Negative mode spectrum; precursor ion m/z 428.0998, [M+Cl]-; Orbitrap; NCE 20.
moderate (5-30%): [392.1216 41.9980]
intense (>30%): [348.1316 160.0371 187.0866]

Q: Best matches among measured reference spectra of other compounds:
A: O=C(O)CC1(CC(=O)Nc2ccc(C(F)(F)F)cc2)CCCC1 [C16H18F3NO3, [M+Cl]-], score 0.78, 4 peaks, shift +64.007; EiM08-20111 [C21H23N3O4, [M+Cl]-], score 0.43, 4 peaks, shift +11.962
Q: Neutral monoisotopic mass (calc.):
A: 393.1300
Q: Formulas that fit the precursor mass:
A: C19H18F3N3O3 (+0.9 ppm), C13H24Cl2F3N5O (-1.5 ppm), C22H20FN3OS (-1.8 ppm), C12H25ClFN3O8 (-2.6 ppm), C24H24ClNS (-3.6 ppm); 71 CHNOPSFCl formulas within 5 ppm
Q: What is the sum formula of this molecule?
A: C19H18F3N3O3
Q: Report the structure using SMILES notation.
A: Cc1ccc(N2CC(CNC(=O)Nc3ccccc3C(F)(F)F)OC2=O)cc1
